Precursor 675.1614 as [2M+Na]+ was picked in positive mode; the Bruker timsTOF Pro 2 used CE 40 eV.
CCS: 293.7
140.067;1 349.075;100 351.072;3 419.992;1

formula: C15H19ClN2O2S
rdbe: 7
